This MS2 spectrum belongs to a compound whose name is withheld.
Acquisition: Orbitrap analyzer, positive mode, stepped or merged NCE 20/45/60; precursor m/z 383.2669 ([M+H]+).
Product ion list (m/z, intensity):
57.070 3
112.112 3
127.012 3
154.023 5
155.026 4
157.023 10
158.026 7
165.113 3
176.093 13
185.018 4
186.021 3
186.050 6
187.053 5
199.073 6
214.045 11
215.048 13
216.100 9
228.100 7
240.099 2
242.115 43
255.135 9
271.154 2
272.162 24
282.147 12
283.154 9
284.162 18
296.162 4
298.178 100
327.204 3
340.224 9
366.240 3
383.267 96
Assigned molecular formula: C20H30N8. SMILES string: CC(C)C1CN(c2nc(Nc3cc(C(C)(C)C)[nH]n3)c3cc[nH]c3n2)CCN1. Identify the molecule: spastazoline.
